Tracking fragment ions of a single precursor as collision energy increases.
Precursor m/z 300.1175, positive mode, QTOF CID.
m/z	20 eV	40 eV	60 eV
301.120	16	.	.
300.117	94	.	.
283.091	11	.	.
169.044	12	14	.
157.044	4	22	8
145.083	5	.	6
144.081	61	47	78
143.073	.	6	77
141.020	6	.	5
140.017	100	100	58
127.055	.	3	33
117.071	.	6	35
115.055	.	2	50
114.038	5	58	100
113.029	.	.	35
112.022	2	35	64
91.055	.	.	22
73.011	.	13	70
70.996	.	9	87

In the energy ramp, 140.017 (C6H6NOS+) starts as the base peak and 114.038 (C5H8NS+) ends as it.
ADDUCT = [M+H]+
FRAGMENTS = 283.091 C16H15N2OS+, 169.044 C7H9N2OS+, 157.044 C6H9N2OS+, 144.081 C10H10N+, 143.073 C10H9N+, 140.017 C6H6NOS+, 127.055 C10H7+, 115.055 C9H7+
FORMULA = C16H17N3OS
SMILES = Cc1nc(C)c(C(=O)NCCc2c[nH]c3ccccc23)s1
